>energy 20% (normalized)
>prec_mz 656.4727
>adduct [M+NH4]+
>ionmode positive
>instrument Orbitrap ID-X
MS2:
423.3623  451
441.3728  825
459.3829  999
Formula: C36H62O9
Fragments: 459.3829 C30H51O3+; 441.3728 C30H49O2+; 423.3623 C30H47O+
Class: Steroids and steroid derivatives
Smiles: CC(CCC(O)C(C)(C)O)C1CCC2(C)C3CC=C4C(CCC(OC5OC(CO)C(O)C(O)C5O)C4(C)C)C3(C)C(O)CC12C
Name: Mogroside I E1
